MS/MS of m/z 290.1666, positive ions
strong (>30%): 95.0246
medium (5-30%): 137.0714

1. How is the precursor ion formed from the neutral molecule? [M+H]+
2. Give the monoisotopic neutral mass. 289.1590
3. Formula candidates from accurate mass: C16H20FN3O (+1.0 ppm), C19H19N3 (+4.9 ppm), C11H20F5N3 (+5.5 ppm), C16H23N3S (-6.7 ppm), C11H23N5O2S (+7.2 ppm); 12 CHNOPSFCl formulas within 10 ppm
4. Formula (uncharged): C16H20FN3O
5. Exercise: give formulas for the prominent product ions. 137.0714 C7H9N2O+, 95.0246 C4H3N2O+
6. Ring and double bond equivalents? 8
7. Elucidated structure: O=C(c1ccn(C(C)C)n1)N(CC)c1cccc(C)c1F
8. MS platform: Bruker timsTOF Pro 2
9. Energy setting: 40 eV
10. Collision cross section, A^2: 165.8
